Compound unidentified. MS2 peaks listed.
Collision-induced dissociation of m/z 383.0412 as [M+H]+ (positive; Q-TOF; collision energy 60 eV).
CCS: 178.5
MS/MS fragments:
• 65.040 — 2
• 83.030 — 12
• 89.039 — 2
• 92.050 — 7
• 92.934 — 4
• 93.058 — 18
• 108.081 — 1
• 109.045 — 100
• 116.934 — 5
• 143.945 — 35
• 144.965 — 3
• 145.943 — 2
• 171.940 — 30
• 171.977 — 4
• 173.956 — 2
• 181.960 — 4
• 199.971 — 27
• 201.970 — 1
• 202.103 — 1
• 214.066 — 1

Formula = C16H16BrFN2O3
Smiles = CCn1cc(Br)cc1C(=O)N(CC(=O)O)Cc1ccc(F)cc1
